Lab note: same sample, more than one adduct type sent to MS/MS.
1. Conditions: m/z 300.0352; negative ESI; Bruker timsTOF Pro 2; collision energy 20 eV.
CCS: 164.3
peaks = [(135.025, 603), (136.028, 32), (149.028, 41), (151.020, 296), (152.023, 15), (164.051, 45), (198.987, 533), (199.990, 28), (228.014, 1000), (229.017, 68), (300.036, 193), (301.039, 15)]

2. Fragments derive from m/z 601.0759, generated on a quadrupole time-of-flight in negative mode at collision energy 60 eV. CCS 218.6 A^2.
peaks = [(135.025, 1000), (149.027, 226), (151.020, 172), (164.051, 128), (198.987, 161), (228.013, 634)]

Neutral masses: 301.0425 from 300.0352 as [M-H]-, 301.0416 from 601.0759 as [2M-H]-.
{"formula": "C12H12FNO5S", "fragments": "from the [2M-H]- precursor, 228.013 C9H7FNO3S-; 198.987 C8H4FO3S-", "smiles": "CC(C(=O)O)N(C)S(=O)(=O)c1cc2cc(F)ccc2o1"}
